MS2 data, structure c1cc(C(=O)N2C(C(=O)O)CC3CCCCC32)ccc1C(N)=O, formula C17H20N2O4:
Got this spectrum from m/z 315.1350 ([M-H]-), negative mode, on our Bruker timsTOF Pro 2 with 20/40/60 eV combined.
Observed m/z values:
315.1352 [72] (C17H19N2O4-)
271.1451 [20] (C16H19N2O2-)
269.1293 [6] (C16H17N2O2-)
243.1504 [25] (C15H19N2O-)
228.1393 [4] (C15H18NO-)
189.0671 [4] (C10H9N2O2-)
120.0457 [100] (C7H6NO-)
